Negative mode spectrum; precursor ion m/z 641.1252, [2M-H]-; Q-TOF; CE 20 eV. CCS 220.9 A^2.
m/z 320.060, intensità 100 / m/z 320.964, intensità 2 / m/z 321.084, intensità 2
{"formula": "C15H15NO5S"}
